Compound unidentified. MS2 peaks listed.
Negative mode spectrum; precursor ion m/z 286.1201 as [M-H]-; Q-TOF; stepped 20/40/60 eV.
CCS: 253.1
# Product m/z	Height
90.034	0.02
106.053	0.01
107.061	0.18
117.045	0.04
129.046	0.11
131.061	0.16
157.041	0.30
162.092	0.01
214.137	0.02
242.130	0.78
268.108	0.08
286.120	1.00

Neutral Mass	287.1270
Formula	C15H17N3O3
Smiles	Cc1cccc2nc(C(=O)N3CCCCC3C(=O)O)cn12
